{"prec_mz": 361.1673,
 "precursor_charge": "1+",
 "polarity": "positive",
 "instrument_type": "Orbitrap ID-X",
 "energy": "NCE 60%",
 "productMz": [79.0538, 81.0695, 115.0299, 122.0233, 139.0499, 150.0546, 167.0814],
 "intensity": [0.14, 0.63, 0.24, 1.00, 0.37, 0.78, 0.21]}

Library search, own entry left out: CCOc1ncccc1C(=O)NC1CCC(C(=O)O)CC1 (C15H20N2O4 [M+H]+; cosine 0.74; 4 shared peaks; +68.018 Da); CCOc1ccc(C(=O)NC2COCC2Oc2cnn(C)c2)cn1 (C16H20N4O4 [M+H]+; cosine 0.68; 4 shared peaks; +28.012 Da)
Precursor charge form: [M+H]+
Candidate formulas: C9H23F2N8O3P (+0.4 ppm), C18H21FN4O3 (+0.7 ppm), C11H29N4O5PS (+1.1 ppm), C16H23F3N4S (+1.3 ppm), C10H28N6O4S2 (-3.7 ppm); 37 CHNOPSFCl formulas within 5 ppm
Formula: C18H21FN4O3
MS2 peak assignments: 150.0546 C8H8NO2+, 139.0499 C6H7N2O2+, 122.0233 C6H4NO2+, 115.0299 C4H4FN2O+, 81.0695 C6H9+
Structure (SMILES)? CCOc1ccc(C(=O)NC2CCC(Oc3ncc(F)cn3)CC2)cn1
